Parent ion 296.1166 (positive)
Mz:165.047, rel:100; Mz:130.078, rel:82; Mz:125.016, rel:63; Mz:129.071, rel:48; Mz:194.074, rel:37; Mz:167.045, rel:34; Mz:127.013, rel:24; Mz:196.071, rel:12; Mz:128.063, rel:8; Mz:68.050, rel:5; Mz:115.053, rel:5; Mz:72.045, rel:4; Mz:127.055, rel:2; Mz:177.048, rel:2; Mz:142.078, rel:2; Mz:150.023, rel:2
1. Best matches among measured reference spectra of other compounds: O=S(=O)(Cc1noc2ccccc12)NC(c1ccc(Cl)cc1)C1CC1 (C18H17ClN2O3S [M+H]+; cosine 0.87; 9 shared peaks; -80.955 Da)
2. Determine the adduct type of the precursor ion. [M+H]+
3. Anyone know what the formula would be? C14H18ClN3O2
4. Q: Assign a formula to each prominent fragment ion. 194.074 C11H13ClN+, 165.047 C10H10Cl+, 130.078 C10H10+, 129.071 C10H9+, 125.016 C7H6Cl+
5. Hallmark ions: 125.016 = chlorobenzyl
6. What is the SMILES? c1cc(C2CCCN2CCC(=O)NC(N)=O)ccc1Cl
7. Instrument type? Bruker timsTOF Pro 2
8. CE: 40 eV
9. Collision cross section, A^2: 166.3
